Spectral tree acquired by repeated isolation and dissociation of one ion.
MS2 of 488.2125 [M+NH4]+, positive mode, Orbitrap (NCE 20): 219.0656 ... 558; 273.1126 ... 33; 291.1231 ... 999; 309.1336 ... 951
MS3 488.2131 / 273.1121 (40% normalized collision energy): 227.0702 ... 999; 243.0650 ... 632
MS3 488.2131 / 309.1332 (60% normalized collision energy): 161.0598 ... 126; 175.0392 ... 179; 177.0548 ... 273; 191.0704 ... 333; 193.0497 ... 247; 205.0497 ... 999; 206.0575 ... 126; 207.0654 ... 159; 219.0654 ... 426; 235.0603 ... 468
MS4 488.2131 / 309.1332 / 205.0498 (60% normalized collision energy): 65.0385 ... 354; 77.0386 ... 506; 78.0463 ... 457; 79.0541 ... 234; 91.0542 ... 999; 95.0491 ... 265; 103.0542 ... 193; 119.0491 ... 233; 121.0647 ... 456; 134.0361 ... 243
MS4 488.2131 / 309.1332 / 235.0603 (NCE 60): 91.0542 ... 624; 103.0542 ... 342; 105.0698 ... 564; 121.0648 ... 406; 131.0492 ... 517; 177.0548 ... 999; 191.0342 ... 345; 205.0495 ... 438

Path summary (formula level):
C22H34NO11+, minus C6H17NO7 gives C16H17O4+
C22H34NO11+, minus C6H13NO5 gives C16H21O6+, minus C5H12O2 gives C11H9O4+
C22H34NO11+, minus C6H13NO5 gives C16H21O6+, minus C4H10O gives C12H11O5+
1. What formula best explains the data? C22H30O11
2. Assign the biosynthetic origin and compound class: Shikimates and Phenylpropanoids / Coumarins / Simple coumarins
3. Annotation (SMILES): COc1cc2oc(=O)ccc2c(OC)c1CC(O)C(C)(C)OC1OC(CO)C(O)C(O)C1O
4. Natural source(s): Toddalia asiatica
